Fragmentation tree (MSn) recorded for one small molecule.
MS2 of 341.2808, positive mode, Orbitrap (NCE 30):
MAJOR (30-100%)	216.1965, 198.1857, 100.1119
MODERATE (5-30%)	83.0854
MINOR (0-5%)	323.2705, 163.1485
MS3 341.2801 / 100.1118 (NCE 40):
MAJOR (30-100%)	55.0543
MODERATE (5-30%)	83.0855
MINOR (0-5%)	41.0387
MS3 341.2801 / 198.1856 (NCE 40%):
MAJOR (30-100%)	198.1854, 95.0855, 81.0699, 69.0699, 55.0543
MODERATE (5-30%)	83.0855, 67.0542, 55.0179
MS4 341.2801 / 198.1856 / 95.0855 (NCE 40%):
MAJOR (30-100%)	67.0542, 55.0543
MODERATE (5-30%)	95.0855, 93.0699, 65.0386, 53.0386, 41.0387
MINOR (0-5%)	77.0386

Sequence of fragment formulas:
C19H37N2O3+, minus C13H23NO3 gives C6H14N+
C19H37N2O3+, minus C7H13NO2 gives C12H24NO+, minus C5H13NO gives C7H11+
Precursor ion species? [M+H]+. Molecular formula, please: C19H36N2O3. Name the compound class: Fatty Acyls / Fatty acids and conjugates. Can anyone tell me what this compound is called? CUDA. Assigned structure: O=C(O)CCCCCCCCCCCNC(=O)NC1CCCCC1.
